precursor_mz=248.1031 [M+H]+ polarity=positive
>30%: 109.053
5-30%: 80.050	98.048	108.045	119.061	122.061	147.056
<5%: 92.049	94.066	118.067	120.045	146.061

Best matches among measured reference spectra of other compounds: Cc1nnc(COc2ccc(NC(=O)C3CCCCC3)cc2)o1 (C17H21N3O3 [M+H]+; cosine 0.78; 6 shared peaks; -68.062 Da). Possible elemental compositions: C12H13N3O3 (+0.5 ppm), C8H17F3NO2P (+3.7 ppm), C7H13F4N3O2 (+5.8 ppm), C10H10FN7 (-9.5 ppm); 13 CHNOPSFCl formulas within 10 ppm. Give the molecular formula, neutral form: C12H13N3O3. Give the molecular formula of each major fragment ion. 147.056 C8H7N2O+, 122.061 C7H8NO+, 109.053 C6H7NO+, 108.045 C6H6NO+, 98.048 C4H6N2O+. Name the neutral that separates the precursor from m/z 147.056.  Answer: C4H7NO2. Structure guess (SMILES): CC(=O)Nc1ccc(OCc2nnc(C)o2)cc1. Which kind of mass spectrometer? Bruker timsTOF Pro 2. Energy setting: 40 eV. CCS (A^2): 148.9.
